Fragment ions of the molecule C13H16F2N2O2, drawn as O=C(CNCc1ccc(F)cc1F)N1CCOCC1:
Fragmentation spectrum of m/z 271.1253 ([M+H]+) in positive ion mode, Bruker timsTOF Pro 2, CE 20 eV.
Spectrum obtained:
peak_list:
- [88.0758, 0.18, "C4H10NO+"]
- [127.0358, 1.00, "C7H5F2+"]
- [156.0625, 0.56, "C8H8F2N+"]
- [251.1192, 0.13, "C13H16FN2O2+"]
- [271.1258, 0.41, "C13H17F2N2O2+"]
Collision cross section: 161.4
